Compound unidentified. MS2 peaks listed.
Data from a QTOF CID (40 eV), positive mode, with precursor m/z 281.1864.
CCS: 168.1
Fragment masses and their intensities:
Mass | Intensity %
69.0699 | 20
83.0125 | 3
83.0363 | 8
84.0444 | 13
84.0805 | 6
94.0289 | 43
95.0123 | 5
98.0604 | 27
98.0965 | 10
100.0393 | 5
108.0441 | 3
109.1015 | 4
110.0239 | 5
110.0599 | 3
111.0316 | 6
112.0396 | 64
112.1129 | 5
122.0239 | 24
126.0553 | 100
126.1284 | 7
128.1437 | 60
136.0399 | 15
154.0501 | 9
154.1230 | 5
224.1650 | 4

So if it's [M+H]+, the molecule itself is 281.1864 - 1.0073 = 280.1791 Da.
Even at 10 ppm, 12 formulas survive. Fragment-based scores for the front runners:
C8H24N8OS -0.9 ppm, 39%
C15H24N2O3 +1.5 ppm, 100%
C10H25ClN6O +4.6 ppm, 75%
C9H25N6O2P +5.2 ppm, 41%
C8H21FN8O2 +7.0 ppm, 37%
Assigned: C15H24N2O3; ppm error +1.5; rings + double bonds 5.
Subformula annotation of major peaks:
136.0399 C7H6NO2+, loss of C8H19NO
128.1437 C8H18N+, loss of C7H7NO3
126.0553 C6H8NO2+, loss of C9H17NO
122.0239 C6H4NO2+, loss of C9H21NO
112.0396 C5H6NO2+, loss of C10H19NO
98.0604 C5H8NO+, loss of C10H17NO2
94.0289 C5H4NO+, loss of C10H21NO2
84.0444 C4H6NO+, loss of C11H19NO2
69.0699 C5H9+, loss of C10H16N2O3
Pieces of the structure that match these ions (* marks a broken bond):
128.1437 *N1CCCC(CC)CC1
126.0553 *CCc1cc(OC)no1
122.0239 *C(=O)CCc1cc(*)no1
112.0396 *Cc1cc(OC)no1
Identification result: 1-(4-ethylazepan-1-yl)-3-(3-methoxy-1,2-oxazol-5-yl)propan-1-one (C15H24N2O3) with SMILES c1c(OC)noc1CCC(=O)N1CCCC(CC)CC1.
